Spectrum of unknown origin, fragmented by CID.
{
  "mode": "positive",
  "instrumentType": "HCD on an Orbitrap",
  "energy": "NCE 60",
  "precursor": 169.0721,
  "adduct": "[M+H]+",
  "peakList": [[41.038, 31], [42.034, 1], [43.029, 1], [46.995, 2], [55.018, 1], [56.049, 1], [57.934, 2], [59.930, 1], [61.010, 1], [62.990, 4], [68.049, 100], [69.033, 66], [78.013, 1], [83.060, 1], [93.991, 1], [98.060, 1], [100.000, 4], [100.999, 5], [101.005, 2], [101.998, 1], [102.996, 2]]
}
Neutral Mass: 168.0647
Precursor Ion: C6H9N4O2+
Fragments: 41.038 C3H5+
Formula: C6H8N4O2
Rdbe: 5
Groups: carboxylic acid
Smiles: C1CC1c1nnnn1CC(=O)O
Name: 2-(5-cyclopropyl-1H-1,2,3,4-tetrazol-1-yl)acetic acid
